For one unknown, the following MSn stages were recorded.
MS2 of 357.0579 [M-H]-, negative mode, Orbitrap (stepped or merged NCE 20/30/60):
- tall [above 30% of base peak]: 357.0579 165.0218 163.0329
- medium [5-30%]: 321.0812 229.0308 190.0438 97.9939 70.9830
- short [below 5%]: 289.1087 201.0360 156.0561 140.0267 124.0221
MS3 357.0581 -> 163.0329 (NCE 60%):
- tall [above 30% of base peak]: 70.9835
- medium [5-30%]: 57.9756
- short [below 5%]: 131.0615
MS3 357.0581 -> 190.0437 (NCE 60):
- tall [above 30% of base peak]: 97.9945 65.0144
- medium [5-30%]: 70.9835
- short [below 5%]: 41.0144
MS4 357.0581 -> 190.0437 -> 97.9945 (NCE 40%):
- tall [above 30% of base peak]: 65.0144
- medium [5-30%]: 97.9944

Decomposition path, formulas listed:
C17H14ClN4OS- -(C8H6ClNO)-> C9H8N3S- -(C6H6N)-> C3H2N2S-
Q: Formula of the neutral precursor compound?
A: C17H15ClN4OS
Q: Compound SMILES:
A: Cc1ccnc(Nc2ncc(C(=O)Nc3c(C)cccc3Cl)s2)c1
